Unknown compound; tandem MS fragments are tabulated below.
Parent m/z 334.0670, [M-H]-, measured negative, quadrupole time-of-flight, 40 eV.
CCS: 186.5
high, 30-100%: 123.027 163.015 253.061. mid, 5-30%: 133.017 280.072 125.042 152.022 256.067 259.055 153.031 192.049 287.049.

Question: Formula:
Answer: C15H14FN3O3S
Question: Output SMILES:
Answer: O=C(Nc1cc([N+](=O)[O-])ccc1F)c1scnc1C1CCCC1
